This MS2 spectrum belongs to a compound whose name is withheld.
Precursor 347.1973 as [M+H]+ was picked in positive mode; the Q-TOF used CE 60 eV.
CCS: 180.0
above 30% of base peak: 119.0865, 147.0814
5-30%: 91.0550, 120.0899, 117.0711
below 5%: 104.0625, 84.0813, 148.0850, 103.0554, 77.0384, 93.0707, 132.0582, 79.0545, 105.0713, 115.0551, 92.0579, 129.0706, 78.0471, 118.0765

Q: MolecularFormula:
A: C19H26N2O4
Q: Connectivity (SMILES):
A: Cc1cc2c(cc1C)C(C(=O)N1CCC(N(C)CC(=O)O)CC1)CO2
